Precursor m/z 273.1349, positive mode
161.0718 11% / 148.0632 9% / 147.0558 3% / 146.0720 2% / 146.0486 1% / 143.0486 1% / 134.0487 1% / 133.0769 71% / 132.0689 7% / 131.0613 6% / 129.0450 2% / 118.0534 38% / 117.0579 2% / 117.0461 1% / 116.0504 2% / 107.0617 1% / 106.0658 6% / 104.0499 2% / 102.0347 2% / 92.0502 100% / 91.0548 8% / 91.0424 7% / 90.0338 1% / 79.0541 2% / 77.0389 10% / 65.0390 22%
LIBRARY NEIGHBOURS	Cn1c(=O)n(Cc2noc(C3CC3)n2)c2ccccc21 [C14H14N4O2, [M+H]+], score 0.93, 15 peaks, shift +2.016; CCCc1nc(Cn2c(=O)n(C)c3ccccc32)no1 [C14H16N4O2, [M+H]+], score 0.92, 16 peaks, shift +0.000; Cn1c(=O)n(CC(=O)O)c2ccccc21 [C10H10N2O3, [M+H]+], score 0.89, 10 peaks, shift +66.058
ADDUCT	[M+H]+
NEUTRAL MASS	272.1273
FORMULA	C14H16N4O2
SMILES	CC(C)c1nc(Cn2c(=O)n(C)c3ccccc32)no1
NAME	1-methyl-3-{[5-(propan-2-yl)-1,2,4-oxadiazol-3-yl]methyl}-2,3-dihydro-1H-1,3-benzodiazol-2-one
INSTRUMENT	Bruker timsTOF Pro 2
COLLISION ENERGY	60 eV
CCS	160.7
